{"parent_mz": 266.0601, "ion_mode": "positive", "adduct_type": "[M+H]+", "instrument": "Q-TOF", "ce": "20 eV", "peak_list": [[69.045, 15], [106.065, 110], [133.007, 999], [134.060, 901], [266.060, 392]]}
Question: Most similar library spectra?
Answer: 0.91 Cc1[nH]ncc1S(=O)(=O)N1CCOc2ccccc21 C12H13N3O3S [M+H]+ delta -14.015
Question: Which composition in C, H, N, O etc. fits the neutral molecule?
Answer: C11H11N3O3S
Question: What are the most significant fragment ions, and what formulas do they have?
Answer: 134.060 C8H8NO+, 133.007 C3H5N2O2S+, 106.065 C7H8N+
Question: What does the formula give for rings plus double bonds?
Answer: 8
Question: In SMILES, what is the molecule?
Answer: O=S(=O)(c1cn[nH]c1)N1CCOc2ccccc21
